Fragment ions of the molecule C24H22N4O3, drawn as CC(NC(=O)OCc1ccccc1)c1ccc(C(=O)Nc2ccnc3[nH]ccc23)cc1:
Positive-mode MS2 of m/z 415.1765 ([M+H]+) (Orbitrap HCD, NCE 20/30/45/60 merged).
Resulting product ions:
s, over 30%: 91.054 [C7H7+]	415.176 [C24H23N4O3+]
m, 5 to 30%: 119.073 [C8H9N+]	135.055	163.063 [C9H9NO2+]	192.066 [C10H10NO3+]	225.103	354.160	371.186 [C23H23N4O+]
w, up to 5%: 65.038	131.049 [C9H7O+]	264.113 [C16H14N3O+]
